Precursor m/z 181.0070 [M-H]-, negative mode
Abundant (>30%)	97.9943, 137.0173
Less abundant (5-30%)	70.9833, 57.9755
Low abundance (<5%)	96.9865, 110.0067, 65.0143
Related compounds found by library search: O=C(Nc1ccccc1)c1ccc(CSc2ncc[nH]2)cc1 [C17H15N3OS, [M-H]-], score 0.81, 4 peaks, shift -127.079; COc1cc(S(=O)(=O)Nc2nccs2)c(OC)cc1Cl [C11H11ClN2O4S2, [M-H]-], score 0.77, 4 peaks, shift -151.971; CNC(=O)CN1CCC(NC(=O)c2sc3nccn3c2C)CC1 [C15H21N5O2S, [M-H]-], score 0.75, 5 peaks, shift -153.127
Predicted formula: C7H6N2O2S
Give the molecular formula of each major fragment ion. 137.0173 C6H5N2S-
Deduced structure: Cc1c(C(=O)O)sc2nccn12
MS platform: Orbitrap ID-X, MSn scans merged into one pseudo-MS2
Collision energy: NCE 15/20/40/60 merged
